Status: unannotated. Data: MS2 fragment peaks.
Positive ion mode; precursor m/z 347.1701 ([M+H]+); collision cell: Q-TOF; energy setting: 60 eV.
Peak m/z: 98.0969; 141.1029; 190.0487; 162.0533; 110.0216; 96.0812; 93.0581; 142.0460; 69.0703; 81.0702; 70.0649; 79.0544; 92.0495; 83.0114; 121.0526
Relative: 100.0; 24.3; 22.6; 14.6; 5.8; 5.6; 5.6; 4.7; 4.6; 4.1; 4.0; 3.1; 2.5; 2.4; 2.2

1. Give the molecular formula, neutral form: C15H21F3N4O2
2. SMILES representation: O=C(NCc1ccc(OCC(F)(F)F)nc1)NCC1CCNCC1
3. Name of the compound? 1-[(piperidin-4-yl)methyl]-3-{[6-(2,2,2-trifluoroethoxy)pyridin-3-yl]methyl}urea
